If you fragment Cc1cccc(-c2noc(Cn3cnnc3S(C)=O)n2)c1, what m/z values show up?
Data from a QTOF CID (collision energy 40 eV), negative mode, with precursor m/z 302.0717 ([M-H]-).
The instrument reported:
66.010/0.07
87.973/0.03
93.020/0.38
114.985/1.00
130.009/0.23
186.067/0.68
210.077/0.02
CCS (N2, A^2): 174.4
